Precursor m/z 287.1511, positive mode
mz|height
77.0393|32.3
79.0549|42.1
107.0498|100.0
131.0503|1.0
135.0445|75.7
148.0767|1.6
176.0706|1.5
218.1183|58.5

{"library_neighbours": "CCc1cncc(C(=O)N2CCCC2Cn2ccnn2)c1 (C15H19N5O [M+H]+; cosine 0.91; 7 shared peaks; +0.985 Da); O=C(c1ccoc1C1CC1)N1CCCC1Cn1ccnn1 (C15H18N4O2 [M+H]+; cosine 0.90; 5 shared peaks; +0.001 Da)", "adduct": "[M+H]+", "neutral_mass": "286.1430", "formula": "C15H18N4O2", "smiles": "O=C(c1ccoc1C1CC1)N1CCCC1Cn1cncn1", "instrument": "Bruker timsTOF Pro 2", "collision_energy": "40 eV"}
